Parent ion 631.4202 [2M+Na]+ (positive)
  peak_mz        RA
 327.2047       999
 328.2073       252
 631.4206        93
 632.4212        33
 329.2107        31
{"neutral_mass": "304.2151", "formula": "C18H28N2O2", "fragments": "327.2047 C18H28N2NaO2+", "instrument": "Bruker timsTOF Pro 2", "collision_energy": "20 eV", "ccs": "243.3"}
